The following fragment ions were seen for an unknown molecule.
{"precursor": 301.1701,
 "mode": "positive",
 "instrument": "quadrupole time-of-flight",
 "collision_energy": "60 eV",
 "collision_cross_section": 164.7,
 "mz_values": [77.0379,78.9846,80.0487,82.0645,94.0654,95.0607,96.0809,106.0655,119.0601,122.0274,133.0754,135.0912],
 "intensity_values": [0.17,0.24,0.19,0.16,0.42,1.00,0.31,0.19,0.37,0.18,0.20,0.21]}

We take [M+H]+, so the intact neutral weighs 301.1701 - 1.0073 = 300.1628 Da.
For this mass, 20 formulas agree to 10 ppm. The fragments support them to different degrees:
C11H18F2N8 +1.9 ppm, 93%
C13H24N4O2S +2.8 ppm, 100%
C18H21FN2O -3.2 ppm, 93%
C15H22F2N2O2 -7.0 ppm, 93%
C11H18F2N8 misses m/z 78.9846; C13H24N4O2S gets it as CH3O2S+.
In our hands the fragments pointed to C13H24N4O2S: +2.8 ppm, RDBE 4.
Top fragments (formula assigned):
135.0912 C8H11N2+, loss of C5H14N2O2S
133.0754 C8H9N2+, loss of C5H16N2O2S
119.0601 C7H7N2+, loss of C6H18N2O2S
96.0809 C6H10N+, loss of C7H15N3O2S
95.0607 C5H7N2+, loss of C8H18N2O2S
94.0654 C6H8N+, loss of C7H17N3O2S
78.9846 CH3O2S+, loss of C12H22N4
Observed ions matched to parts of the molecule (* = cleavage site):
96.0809 *C1CCCN(C)C1*
95.0607 *C(*)c1ccnn1C
94.0654 *C1CCCN(C)C1*
78.9846 *S(C)(=O)=O
Identified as CN1CCCC(CN(C)S(C)(=O)=O)C1c1ccnn1C (molecular formula C13H24N4O2S).
